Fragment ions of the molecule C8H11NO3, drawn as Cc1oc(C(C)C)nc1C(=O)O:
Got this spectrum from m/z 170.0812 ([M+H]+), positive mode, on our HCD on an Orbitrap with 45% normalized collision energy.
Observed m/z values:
41.0384, 0.13 (C3H5+) / 42.0337, 0.11 / 43.0177, 0.44 / 55.0540, 0.63 / 68.0128, 0.70 (C3H2NO+) / 69.0332, 0.10 / 82.0648, 1.00 (C5H8N+) / 96.0805, 0.12 (C6H10N+) / 110.0598, 0.34 (C6H8NO+) / 124.0755, 0.18 (C7H10NO+) / 128.0340, 0.28 (C5H6NO3+) / 170.0812, 0.27 (C8H12NO3+)
